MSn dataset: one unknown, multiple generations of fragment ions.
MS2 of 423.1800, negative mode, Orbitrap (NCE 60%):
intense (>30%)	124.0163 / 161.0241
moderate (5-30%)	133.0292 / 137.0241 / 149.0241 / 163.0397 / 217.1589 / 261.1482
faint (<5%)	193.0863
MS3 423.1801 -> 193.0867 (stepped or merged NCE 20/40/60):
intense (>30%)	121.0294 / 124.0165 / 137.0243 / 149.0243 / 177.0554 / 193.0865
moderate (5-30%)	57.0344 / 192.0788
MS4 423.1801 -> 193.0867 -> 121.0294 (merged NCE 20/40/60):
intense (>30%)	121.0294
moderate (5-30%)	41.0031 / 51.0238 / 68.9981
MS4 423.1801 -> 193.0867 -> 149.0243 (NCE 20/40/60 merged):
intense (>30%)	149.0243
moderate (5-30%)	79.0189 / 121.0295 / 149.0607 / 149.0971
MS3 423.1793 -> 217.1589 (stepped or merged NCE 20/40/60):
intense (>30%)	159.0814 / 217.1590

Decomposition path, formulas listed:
C25H27O6- -(C14H14O3)-> C11H13O3- -(C4H8O)-> C7H5O2-
C25H27O6- -(C14H14O3)-> C11H13O3- -(C3H8)-> C8H5O3-
C25H27O6- -(C10H6O5)-> C15H21O-
ADDUCT: [M-H]-
FORMULA: C25H28O6
CLASS: Isoflavans
NP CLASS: Shikimates and Phenylpropanoids; Isoflavonoids; Isoflavanones
NAME: Orientanol E
SMILES: CC(C)=CCc1c(O)c(CC=C(C)C)c2c(c1O)C(=O)C(c1ccc(O)cc1O)CO2
MAIN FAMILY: Fabaceae
